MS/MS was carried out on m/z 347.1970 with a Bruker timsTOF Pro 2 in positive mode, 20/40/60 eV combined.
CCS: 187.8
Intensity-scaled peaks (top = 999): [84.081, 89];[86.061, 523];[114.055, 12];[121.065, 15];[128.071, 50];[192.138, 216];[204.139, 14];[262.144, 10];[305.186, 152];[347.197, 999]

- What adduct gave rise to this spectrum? [M+H]+
- Formula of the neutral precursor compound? C19H26N2O4
- Predicted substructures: amide, methoxy, benzene ring, piperidine, morpholine
- Deduced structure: C1C(C(=O)N2CCC(c3ccc(OC)cc3)CC2)OCCN1C(C)=O
